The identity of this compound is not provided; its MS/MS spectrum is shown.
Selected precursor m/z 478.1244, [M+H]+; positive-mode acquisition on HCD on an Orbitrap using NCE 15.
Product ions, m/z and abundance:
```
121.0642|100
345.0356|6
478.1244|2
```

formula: C25H23N3O3S2
smiles: COc1ccc(Cn2c(SCC(=O)N3CCCc4ccccc43)nc3ccsc3c2=O)cc1
